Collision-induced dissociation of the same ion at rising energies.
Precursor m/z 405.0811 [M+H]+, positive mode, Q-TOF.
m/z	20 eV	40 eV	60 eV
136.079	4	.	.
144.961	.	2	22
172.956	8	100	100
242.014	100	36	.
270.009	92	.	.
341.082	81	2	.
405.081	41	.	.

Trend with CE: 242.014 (C11H10Cl2NO+) dominant early, 172.956 (C7H3Cl2O+) dominant late.
MS2 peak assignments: 341.082 C16H19Cl2N2O2+; 270.009 C12H10Cl2NO2+; 242.014 C11H10Cl2NO+; 172.956 C7H3Cl2O+; 144.961 C6H3Cl2+. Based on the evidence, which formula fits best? C17H22Cl2N2O3S. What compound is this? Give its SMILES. CC(CCS(C)=O)NC(=O)C1CCCN1C(=O)c1cc(Cl)cc(Cl)c1.
